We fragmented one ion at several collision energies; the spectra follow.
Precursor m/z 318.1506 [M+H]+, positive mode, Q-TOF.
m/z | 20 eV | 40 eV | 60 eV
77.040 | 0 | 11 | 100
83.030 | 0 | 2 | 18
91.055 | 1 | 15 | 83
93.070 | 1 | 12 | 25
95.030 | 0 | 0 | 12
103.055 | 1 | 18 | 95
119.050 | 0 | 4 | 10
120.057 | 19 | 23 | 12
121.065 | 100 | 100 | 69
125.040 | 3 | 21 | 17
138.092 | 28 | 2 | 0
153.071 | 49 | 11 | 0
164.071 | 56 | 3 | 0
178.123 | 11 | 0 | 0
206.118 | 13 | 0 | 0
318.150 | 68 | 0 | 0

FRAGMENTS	206.118 C12H16NO2+, 178.123 C11H16NO+, 164.071 C9H10NO2+, 153.071 C9H10FO+, 138.092 C8H12NO+, 125.040 C7H6FO+, 121.065 C8H9O+, 120.057 C8H8O+
FORMULA	C18H20FNO3
SMILES	CCC(Oc1ccccc1F)C(=O)NCCc1ccccc1O
